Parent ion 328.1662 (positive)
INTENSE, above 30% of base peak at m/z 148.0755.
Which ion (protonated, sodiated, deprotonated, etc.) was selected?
[M+H]+
Formula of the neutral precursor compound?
C18H21N3O3
Assign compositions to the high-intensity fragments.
148.0755 C9H10NO+
If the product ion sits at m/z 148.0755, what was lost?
C9H12N2O2
Which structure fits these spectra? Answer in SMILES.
CN(C)c1ccc(C(=O)N2CCN(C(=O)c3ccco3)CC2)cc1
MS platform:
Orbitrap ID-X
Collision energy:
NCE 20
